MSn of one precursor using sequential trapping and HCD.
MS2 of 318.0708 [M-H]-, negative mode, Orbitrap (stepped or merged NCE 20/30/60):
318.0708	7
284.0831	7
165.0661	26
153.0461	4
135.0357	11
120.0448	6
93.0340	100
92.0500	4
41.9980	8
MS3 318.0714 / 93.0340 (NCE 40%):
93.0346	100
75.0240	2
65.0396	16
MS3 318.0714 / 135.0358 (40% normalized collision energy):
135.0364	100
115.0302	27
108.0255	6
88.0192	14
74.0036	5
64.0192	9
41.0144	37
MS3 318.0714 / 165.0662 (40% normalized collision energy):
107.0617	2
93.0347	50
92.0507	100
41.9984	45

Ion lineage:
C15H13FN3O2S-, minus C9H8FN3OS gives C6H5O-
C15H13FN3O2S-, minus C7H4FNS gives C8H9N2O2-
{"formula": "C15H14FN3O2S", "smiles": "O=C(COc1ccccc1)NNC(=S)Nc1ccc(F)cc1"}
